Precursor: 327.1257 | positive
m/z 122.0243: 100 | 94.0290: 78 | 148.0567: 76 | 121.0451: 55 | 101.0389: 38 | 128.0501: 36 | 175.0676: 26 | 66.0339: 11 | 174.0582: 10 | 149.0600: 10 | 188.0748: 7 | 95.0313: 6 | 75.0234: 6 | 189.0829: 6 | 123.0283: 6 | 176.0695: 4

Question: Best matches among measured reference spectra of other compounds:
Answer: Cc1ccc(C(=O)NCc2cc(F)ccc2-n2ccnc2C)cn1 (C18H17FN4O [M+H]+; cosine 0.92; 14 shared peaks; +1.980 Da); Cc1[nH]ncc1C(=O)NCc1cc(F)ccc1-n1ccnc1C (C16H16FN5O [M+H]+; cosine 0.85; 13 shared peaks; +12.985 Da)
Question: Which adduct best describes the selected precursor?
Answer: [M+H]+
Question: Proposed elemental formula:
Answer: C17H15FN4O2
Question: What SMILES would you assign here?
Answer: Cc1nccn1-c1ccc(F)cc1CNC(=O)c1ccc(O)nc1
Question: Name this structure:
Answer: N-{[5-fluoro-2-(2-methyl-1H-imidazol-1-yl)phenyl]methyl}-6-hydroxypyridine-3-carboxamide
Question: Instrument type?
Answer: Bruker timsTOF Pro 2
Question: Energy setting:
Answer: 60 eV
Question: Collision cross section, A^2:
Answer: 175.0
